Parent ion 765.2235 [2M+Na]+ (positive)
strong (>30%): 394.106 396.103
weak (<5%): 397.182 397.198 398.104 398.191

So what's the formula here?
C17H23Cl2N3O2
Assigned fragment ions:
394.106 C17H23Cl2N3NaO2+
Instrument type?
Bruker timsTOF Pro 2
Collision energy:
40 eV
Collision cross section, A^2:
264.0
